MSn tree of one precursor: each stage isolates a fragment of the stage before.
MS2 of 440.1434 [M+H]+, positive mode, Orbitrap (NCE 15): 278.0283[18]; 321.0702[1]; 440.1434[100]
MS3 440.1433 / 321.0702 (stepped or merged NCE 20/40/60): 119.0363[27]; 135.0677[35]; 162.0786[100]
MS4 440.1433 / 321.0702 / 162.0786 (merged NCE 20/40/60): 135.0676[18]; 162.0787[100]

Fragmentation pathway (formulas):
C23H23FN3O3S+, minus C8H9N gives C15H14FN2O3S+, minus C6H4FO2S gives C9H10N2O+
1. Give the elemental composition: C23H22FN3O3S
2. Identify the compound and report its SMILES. O=C(c1cccc(NS(=O)(=O)c2cccc(F)c2)c1)N1CCN(c2ccccc2)CC1
